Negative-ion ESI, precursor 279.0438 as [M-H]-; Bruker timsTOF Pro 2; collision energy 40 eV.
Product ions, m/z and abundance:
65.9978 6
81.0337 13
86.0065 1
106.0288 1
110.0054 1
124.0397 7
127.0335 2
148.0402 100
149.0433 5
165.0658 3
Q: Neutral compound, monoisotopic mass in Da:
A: 280.0518
Q: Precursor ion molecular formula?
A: C12H11N2O4S-
Q: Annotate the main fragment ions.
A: 124.0397 C6H6NO2-; 81.0337 C5H5O-
Q: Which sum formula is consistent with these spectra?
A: C12H12N2O4S
Q: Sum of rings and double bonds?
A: 8
Q: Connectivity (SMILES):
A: Cc1ccc(C(=O)NCCc2nc(C(=O)O)cs2)o1
